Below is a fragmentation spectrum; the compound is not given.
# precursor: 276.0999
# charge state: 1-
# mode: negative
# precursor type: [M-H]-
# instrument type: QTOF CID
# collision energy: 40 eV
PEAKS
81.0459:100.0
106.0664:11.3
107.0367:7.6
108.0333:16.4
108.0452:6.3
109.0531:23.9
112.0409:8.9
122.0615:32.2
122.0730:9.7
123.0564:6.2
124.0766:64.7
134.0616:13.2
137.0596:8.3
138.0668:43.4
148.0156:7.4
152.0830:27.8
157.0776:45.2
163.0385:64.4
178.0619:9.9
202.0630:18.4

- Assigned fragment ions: 152.0830 C7H10N3O-, 138.0668 C6H8N3O-, 124.0766 C7H10NO-, 122.0615 C7H8NO-, 81.0459 C4H5N2-
- Proposed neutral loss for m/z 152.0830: C6H4O3
- What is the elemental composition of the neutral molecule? C13H15N3O4
- Note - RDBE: 8
- What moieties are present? carboxylic acid, amide, furan, pyrazole
- Any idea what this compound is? 2-methyl-5-{[N-methyl-1-(5-methyl-1H-pyrazol-3-yl)formamido]methyl}furan-3-carboxylic acid
- Structure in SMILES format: Cc1cc(C(=O)N(C)Cc2cc(C(=O)O)c(C)o2)n[nH]1
